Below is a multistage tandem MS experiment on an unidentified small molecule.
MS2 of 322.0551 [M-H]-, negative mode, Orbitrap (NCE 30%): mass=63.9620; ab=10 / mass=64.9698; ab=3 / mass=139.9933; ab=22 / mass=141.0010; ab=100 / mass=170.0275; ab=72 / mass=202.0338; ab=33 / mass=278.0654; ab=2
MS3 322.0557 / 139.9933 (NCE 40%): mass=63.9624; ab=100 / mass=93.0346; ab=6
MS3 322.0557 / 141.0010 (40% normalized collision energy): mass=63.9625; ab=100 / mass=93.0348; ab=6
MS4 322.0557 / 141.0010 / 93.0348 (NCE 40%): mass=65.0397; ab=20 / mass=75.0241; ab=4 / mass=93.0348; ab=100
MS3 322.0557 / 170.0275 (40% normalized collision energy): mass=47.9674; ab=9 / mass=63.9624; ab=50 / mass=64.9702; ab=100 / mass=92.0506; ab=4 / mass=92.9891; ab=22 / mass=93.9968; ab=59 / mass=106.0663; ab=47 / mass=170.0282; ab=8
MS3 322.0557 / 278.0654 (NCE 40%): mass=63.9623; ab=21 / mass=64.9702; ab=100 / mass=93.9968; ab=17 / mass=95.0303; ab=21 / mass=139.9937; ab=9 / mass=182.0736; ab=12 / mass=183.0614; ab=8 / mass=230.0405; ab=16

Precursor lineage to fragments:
C15H13FNO4S-, minus C9H9FNO2 gives C6H4O2S-
C15H13FNO4S-, minus C9H8FNO2 gives C6H5O2S-, minus OS gives C6H5O-
C15H13FNO4S-, minus C8H5FO2 gives C7H8NO2S-
C15H13FNO4S-, minus CO2 gives C14H13FNO2S-
1. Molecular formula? C15H14FNO4S
2. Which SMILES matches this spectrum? CN(Cc1ccc(F)cc1)S(=O)(=O)c1ccc(C(=O)O)cc1
